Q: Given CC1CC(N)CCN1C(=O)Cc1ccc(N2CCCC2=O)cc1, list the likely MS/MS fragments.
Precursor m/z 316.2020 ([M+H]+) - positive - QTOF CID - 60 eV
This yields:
+++ 30-100% | 98.0974 [C6H12N+], 106.0659 [C7H8N+], 174.0919 [C11H12NO+]
++ 5-30% | 91.0554 [C7H7+], 118.0659 [C8H8N+], 119.0735 [C8H9N+], 131.0862 [C10H11+], 144.0818 [C10H10N+], 146.0975 [C10H12N+]
+ 0-5% | 69.0346 [C4H5O+], 129.0704 [C10H9+], 145.0886 [C10H11N+], 202.0867 [C12H12NO2+]
Ion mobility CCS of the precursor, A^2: 173.3
